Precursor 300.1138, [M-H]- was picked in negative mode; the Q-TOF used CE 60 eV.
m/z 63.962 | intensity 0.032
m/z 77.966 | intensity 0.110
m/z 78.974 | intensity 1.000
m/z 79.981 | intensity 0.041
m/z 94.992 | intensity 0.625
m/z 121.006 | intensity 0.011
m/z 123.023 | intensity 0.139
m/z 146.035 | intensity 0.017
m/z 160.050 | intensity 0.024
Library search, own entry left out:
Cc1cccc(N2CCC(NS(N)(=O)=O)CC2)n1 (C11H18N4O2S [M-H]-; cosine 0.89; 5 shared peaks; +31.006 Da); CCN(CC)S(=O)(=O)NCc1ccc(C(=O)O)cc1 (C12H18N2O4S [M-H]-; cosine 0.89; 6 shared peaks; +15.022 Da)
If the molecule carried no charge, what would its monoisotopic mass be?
301.1209
Possible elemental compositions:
C11H19N5O3S (+0.7 ppm), C11H16F5N3O (-0.9 ppm), C8H17F2N5O5 (+4.3 ppm), C10H23NO7S (+5.2 ppm), C10H22Cl2FN5 (-8.5 ppm); 35 CHNOPSFCl formulas within 10 ppm
So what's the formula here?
C11H19N5O3S
Formula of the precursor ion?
C11H18N5O3S-
Which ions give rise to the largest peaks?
123.023 C2H7N2O2S-, 94.992 H3N2O2S-, 79.981 H2NO2S-, 78.974 HNO2S-, 77.966 NO2S-, 63.962 O2S-
Which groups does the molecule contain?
lactam; sulfonamide; pyrazole
Output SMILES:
C1(=O)CC(NS(=O)(=O)NCC)C(c2ccnn2C)N1C
